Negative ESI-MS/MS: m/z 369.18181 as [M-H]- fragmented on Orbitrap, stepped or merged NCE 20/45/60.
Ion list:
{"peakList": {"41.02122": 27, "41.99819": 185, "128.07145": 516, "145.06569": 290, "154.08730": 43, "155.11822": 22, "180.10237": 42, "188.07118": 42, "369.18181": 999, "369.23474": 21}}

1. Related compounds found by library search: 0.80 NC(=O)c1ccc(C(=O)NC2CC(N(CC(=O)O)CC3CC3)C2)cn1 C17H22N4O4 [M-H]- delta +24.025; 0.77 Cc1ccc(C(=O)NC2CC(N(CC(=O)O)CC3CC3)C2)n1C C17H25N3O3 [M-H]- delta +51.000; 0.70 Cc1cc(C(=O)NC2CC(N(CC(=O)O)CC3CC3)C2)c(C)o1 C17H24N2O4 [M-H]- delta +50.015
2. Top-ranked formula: C21H26N2O4
3. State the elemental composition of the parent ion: C21H25N2O4-
4. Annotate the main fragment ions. 145.06569 C10H9O-; 128.07145 C6H10NO2-; 41.99819 CNO-
5. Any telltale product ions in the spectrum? 41.99819 = cyanate
6. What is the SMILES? Cc1cc2occ(C(=O)NC3CC(N(CC(=O)O)CC4CC4)C3)c2cc1C
